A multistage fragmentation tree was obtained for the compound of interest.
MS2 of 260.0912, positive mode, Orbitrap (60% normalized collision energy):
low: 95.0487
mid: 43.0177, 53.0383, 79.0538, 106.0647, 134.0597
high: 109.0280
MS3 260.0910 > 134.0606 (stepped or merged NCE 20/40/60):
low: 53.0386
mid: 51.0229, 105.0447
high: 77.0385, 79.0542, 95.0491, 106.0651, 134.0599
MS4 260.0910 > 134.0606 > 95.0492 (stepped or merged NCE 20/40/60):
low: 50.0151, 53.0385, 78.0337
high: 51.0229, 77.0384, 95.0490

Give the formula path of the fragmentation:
C14H14NO4+ -(C6H6O3)-> C8H8NO+ -(C2HN)-> C6H7O+
Q: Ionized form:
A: [M+H]+
Q: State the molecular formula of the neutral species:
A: C14H13NO4
Q: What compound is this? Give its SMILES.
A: Cc1cccc(C(=O)O)c1NC(=O)c1ccoc1C
Q: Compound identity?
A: 3-methyl-2-(2-methylfuran-3-amido)benzoic acid
